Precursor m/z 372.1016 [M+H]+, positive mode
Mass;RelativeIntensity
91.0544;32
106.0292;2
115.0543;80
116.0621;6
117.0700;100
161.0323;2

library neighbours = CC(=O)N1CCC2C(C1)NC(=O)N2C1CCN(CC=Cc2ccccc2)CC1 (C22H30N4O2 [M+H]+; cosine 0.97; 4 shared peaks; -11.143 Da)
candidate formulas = C12H16F3N3O7 (+0.8 ppm), C18H17N3O4S (+0.9 ppm), C13H24Cl2N3O3P (+2.9 ppm), C14H21F3NO3PS (+3.1 ppm), C14H13N9O2S (+8.2 ppm); 122 CHNOPSFCl formulas within 10 ppm
formula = C18H17N3O4S
diagnostic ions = 91.0544 = benzyl/tropylium
smiles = CN(C1Cc2ccccc2C1)S(=O)(=O)c1ccc2[nH]c(=O)[nH]c(=O)c2c1
instrument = Bruker timsTOF Pro 2
collision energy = 60 eV
ccs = 186.6
